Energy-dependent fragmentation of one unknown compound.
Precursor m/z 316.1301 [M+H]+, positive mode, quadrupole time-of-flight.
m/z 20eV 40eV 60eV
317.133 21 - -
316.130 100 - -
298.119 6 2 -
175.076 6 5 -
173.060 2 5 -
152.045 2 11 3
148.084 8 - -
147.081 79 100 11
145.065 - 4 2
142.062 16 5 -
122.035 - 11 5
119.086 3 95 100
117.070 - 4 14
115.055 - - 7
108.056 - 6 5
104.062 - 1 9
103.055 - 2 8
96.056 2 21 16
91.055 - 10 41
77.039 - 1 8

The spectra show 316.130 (C16H18N3O4+) as the strongest signal at low energy, with 119.086 (C9H11+) taking its place at high energy.
Formula	C16H17N3O4
Smiles	Cc1cc2c(cc1C)C(C(=O)Nc1ccn(CC(=O)O)n1)CO2
Name	2-[3-(5,6-dimethyl-2,3-dihydro-1-benzofuran-3-amido)-1H-pyrazol-1-yl]acetic acid
